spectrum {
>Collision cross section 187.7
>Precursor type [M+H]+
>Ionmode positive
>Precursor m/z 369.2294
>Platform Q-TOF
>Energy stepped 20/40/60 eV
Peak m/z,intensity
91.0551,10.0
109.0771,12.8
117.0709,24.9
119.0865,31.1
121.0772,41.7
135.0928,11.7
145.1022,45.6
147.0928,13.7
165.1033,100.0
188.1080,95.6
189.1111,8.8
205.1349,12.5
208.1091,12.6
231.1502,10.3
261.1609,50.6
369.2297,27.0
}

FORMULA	C21H28N4O2
GROUPS	urea; benzene ring; pyrazole
SMILES	Cn1nccc1C1CC(NC(=O)N2CCCc3ccccc3CC2)CCO1
